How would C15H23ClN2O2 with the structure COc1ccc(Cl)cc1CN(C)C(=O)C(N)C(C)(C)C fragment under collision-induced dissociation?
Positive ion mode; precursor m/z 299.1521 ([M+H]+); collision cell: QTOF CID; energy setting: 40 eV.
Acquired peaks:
Mass         int
=========================
86.097       227
89.039       37
91.055       42
125.016      626
127.032      116
153.022      27
155.026      1000
CCS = 170.6
